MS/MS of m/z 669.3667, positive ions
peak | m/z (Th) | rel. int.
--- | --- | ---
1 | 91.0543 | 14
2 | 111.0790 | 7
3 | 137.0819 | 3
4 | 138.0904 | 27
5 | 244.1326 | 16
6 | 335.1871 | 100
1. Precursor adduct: [2M+H]+
2. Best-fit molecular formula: C20H22N4O
3. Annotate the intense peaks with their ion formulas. 335.1871 C20H23N4O+; 137.0819 C6H9N4+; 91.0543 C7H7+
4. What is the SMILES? N1(Cc2ccc(OCc3ccccc3)cc2)CCn2c(C)nnc2C1
5. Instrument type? Bruker timsTOF Pro 2
6. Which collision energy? 60 eV
7. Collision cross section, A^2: 264.6
